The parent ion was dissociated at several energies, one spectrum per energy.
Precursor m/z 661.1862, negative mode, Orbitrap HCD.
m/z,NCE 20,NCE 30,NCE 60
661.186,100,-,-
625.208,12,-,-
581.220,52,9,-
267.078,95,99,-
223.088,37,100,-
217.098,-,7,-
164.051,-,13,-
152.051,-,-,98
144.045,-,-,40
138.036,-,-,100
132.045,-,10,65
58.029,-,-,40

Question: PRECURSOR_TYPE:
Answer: [M+Cl]-
Question: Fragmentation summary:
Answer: 581.220 C30H31F2N4O6-; 267.078 C15H11N2O3-; 223.088 C11H12FN2O2-; 164.051 C9H7FNO-; 152.051 C8H7FNO-; 138.036 C7H5FNO-; 132.045 C8H6NO-; 58.029 C2H4NO-
Question: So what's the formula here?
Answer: C31H32F2N4O8
Question: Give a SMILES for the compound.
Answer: CC(=O)NCC1CN(c2ccc(OCC3(O)CCN(c4cc5c(cc4F)c(=O)c(C(=O)O)cn5C4CC4)CC3)c(F)c2)C(=O)O1
